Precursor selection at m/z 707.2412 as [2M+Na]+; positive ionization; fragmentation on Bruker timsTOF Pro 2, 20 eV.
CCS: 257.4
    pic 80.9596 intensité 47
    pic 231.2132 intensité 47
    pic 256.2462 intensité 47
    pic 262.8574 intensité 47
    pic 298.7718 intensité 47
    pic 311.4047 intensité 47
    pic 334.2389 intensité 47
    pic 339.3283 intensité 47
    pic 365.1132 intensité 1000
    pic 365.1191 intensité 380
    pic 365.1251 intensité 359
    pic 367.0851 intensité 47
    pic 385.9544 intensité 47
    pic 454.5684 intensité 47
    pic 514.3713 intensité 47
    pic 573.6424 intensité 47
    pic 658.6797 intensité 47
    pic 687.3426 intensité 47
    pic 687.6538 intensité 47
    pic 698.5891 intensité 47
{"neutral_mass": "342.1263", "formula": "C16H18N6OS"}
